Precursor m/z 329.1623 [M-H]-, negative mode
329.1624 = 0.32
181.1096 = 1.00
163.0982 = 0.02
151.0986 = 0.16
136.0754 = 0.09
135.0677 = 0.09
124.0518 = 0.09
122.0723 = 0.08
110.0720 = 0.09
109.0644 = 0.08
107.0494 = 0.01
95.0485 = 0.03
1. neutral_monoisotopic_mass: 330.1692
2. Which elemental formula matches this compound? C17H22N4O3
3. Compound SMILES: c1cccc(C(OC)C(=O)N2CCOC(c3nc(CC)n[nH]3)C2)c1
4. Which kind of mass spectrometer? Bruker timsTOF Pro 2
5. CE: 20/40/60 eV combined
6. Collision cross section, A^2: 179.7
